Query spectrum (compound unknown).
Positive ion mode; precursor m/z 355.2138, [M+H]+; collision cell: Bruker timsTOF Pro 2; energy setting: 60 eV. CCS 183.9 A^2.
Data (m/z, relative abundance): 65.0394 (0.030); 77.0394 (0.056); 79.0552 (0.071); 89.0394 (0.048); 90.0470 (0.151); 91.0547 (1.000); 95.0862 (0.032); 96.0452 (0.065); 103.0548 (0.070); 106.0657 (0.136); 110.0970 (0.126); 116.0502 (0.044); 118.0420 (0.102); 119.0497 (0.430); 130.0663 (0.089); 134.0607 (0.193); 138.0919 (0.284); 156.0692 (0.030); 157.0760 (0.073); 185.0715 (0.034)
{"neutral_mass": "354.2056", "precursor_ion": "C20H27N4O2+", "fragments": "138.0919 C8H12NO+; 134.0607 C8H8NO+; 119.0497 C8H7O+; 91.0547 C7H7+; 90.0470 C7H6+", "diagnostic_ions": "91.0547 = benzyl/tropylium", "formula": "C20H26N4O2", "rdbe": "10", "groups": "amide; lactam; benzene ring; imidazole", "smiles": "CC(C)(C)C1NC(=O)CCC1NC(=O)c1cccc(Cn2ccnc2)c1"}
